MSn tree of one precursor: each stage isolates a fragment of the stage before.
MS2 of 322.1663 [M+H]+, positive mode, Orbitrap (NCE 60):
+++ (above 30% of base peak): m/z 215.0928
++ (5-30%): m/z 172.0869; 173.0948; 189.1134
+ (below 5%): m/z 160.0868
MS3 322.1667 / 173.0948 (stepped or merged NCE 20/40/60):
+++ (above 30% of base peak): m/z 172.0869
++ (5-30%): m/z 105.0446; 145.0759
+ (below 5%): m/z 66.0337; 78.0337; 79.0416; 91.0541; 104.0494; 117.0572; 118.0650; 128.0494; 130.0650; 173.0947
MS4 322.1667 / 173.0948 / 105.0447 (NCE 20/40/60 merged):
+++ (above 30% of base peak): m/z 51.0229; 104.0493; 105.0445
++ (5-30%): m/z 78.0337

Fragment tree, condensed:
C18H20N5O+, minus C8H9N2O gives C10H11N3+, minus C4H6N gives C6H5N2+
Q: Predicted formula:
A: C18H19N5O
Q: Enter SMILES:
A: Cc1ccccc1NC(=O)NCc1cc(-c2ccncc2)nn1C
